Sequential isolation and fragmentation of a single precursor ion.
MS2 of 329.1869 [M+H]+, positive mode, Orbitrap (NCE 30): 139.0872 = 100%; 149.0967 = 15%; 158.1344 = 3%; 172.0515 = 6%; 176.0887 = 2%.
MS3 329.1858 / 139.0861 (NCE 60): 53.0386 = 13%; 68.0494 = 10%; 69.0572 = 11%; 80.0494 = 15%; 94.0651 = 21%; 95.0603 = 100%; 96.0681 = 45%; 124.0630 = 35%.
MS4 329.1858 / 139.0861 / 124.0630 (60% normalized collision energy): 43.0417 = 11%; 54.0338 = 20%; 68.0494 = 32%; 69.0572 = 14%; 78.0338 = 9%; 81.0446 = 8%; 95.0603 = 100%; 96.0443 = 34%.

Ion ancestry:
C19H25N2O3+, minus C12H14O2 gives C7H11N2O+, minus CH3 gives C6H8N2O+
Anyone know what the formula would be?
C19H24N2O3
SMILES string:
CCC(CC(=O)Nc1c(C)ccn(C)c1=O)c1ccc(OC)cc1
